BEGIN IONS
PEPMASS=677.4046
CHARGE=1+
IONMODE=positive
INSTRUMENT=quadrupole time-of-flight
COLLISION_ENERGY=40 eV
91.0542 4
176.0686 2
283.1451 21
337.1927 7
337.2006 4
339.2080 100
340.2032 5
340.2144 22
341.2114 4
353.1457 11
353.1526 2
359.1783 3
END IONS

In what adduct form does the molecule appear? [2M+H]+. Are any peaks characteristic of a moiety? 91.0542 = benzyl/tropylium. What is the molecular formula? C21H26N2O2. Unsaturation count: 10. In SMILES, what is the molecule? CCC(C)N(Cc1ccccc1)C(=O)c1ccc(CNC(C)=O)cc1.
